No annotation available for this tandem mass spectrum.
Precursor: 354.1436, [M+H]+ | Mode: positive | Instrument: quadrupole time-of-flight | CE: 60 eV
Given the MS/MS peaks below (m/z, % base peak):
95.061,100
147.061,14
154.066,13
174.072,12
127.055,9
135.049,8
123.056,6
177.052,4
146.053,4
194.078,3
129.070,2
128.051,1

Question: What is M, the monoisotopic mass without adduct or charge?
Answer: 353.1351
Question: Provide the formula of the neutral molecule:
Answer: C17H18F3N3O2
Question: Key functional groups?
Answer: amide, alcohol, benzene ring, pyrrolidine, pyrazole, trifluoromethyl
Question: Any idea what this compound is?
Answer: 1-{4-hydroxy-2-[2-(trifluoromethyl)phenyl]pyrrolidin-1-yl}-2-(1-methyl-1H-pyrazol-3-yl)ethan-1-one
Question: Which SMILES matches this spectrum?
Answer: Cn1ccc(CC(=O)N2CC(O)CC2c2ccccc2C(F)(F)F)n1
